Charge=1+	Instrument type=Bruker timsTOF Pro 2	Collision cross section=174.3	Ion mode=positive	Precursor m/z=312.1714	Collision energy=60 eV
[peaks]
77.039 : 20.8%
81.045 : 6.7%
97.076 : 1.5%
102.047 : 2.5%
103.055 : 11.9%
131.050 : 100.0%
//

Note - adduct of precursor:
[M+H]+
Exact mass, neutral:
311.1634
What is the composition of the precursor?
C18H22N3O2+
Fragment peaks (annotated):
131.050 C9H7O+; 103.055 C8H7+; 81.045 C4H5N2+; 77.039 C6H5+
Composition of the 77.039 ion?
C6H5+
Fragment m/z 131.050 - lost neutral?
C9H15N3O
Any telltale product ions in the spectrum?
77.039 = phenyl
Empirical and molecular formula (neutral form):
C18H21N3O2
rdbe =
10
What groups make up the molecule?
secondary amine; benzene ring; furan; pyrazole
SMILES:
CCn1nccc1C1OCCC1NCc1ccc2occc2c1
Identify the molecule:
(2S,3S)-N-[(1-benzofuran-5-yl)methyl]-2-(1-ethyl-1H-pyrazol-5-yl)oxolan-3-amine
